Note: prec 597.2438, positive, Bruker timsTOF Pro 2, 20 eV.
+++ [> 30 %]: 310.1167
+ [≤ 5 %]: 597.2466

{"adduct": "[2M+Na]+", "neutral_mass": "287.1270", "formula": "C15H17N3O3"}
